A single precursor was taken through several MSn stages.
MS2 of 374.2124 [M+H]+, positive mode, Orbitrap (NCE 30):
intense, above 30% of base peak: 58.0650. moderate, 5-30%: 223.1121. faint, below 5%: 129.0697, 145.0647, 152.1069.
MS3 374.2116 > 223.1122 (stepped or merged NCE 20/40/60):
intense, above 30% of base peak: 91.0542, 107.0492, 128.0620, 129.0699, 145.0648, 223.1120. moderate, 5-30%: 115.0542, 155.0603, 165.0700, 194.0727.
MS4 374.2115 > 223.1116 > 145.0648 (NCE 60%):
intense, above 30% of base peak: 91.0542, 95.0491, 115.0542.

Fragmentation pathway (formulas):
C25H28NO2+ -(C9H13NO)-> C16H15O+ -(C6H6)-> C10H9O+
What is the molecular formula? C25H27NO2. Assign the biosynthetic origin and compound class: Shikimates and Phenylpropanoids > Flavonoids > Chalcones. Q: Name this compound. Endoxifen. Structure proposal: CCC(=C(c1ccc(O)cc1)c1ccc(OCCNC)cc1)c1ccccc1.
